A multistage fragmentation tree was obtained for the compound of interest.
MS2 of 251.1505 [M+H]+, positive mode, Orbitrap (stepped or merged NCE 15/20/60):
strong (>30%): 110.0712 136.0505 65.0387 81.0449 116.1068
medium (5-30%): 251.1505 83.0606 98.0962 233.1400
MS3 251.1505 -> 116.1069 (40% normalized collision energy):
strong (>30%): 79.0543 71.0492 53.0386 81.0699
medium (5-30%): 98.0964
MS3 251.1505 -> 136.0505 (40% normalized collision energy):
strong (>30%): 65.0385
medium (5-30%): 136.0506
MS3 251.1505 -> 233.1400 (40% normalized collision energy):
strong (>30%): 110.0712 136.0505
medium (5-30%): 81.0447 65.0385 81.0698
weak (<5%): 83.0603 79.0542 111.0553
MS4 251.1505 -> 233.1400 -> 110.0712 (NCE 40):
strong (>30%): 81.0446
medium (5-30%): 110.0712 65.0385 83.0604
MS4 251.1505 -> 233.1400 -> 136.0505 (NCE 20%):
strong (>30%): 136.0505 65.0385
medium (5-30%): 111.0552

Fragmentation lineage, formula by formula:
C12H19N4O2+ -(C6H5N3O)-> C6H14NO+
C12H19N4O2+ -(C6H13NO)-> C6H6N3O+
C12H19N4O2+ -(H2O)-> C12H17N4O+ -(C7H9NO)-> C5H8N3+
C12H19N4O2+ -(H2O)-> C12H17N4O+ -(C6H11N)-> C6H6N3O+
1. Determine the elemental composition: C12H18N4O2
2. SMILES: O=C(NCCC1(O)CCC1)NCc1cccnn1
